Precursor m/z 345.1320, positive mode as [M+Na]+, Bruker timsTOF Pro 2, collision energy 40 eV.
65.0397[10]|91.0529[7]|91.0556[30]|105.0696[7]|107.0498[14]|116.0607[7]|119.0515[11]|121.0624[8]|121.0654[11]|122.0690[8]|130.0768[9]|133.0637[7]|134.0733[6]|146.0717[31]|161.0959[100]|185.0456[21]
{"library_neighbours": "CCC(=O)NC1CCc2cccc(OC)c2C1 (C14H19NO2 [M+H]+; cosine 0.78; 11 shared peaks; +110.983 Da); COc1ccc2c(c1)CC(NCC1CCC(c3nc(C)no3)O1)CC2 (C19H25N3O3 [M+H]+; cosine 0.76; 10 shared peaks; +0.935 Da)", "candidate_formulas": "C18H18N4O2 (-0.6 ppm), C10H20ClFN8O (-1.5 ppm), C15H19FN4O3 (-4.2 ppm), C12H23ClN4O4 (+6.2 ppm), C8H21F3N6O2S (+9.0 ppm); 38 CHNOPSFCl formulas within 10 ppm", "formula": "C18H18N4O2", "fragments": "185.0456 C9H5N4O+, 161.0959 C11H13O+, 121.0654 C8H9O+, 107.0498 C7H7O+, 91.0556 C7H7+", "diagnostic_ions": "91.0556 = benzyl/tropylium", "smiles": "COc1ccc(C(NC(=O)c2cn3cccnc3n2)C2CC2)cc1"}
